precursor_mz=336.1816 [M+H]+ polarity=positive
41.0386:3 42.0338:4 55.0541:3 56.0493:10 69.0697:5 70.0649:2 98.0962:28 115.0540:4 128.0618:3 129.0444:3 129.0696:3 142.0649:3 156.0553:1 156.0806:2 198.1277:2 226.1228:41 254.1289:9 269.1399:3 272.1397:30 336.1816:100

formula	C19H21N5O
fragments	129.0444 C8H5N2+, 98.0962 C6H12N+, 69.0697 C5H9+, 56.0493 C3H6N+, 42.0338 C2H4N+
smiles	C1(c2noc(-c3nnc(N4CCC(C)CC4)c4ccccc34)n2)CC1
name	1-(3-CYCLOPROPYL-1,2,4-OXADIAZOL-5-YL)-4-(4-METHYLPIPERIDIN-1-YL)PHTHALAZINE
instrument	Orbitrap ID-X, MSn scans merged into one pseudo-MS2
collision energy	stepped or merged NCE 20/40/45/60
